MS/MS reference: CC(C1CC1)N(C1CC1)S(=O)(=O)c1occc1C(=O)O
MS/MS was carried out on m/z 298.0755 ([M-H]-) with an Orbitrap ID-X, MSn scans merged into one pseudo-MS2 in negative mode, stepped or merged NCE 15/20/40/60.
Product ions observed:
66.0109 100
67.0188 6
129.9730 3
254.0857 48
